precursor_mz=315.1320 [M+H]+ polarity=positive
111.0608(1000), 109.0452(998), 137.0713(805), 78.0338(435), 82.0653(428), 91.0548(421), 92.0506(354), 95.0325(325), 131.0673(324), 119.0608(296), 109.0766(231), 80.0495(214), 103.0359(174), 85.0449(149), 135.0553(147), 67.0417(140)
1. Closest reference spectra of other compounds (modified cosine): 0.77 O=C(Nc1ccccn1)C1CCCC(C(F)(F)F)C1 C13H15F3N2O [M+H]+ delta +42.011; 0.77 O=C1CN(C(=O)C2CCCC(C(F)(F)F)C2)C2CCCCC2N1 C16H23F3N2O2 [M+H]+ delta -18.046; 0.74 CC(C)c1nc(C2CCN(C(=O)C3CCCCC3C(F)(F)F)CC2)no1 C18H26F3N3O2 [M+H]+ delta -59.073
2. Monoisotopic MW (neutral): 314.1242
3. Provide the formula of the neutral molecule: C15H17F3N2O2
4. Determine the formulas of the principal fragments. 137.0713 C7H9N2O+, 131.0673 C7H9F2+, 119.0608 C7H7N2+, 111.0608 C7H8F+, 109.0452 C7H6F+, 91.0548 C7H7+, 82.0653 C5H8N+, 78.0338 C5H4N+
5. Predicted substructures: amide; pyridine; trifluoromethyl
6. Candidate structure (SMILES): O=C(C1CCCC(C(F)(F)F)C1)N1CCOc2ncccc21
7. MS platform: Bruker timsTOF Pro 2
8. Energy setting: 60 eV
9. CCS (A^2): 171.6
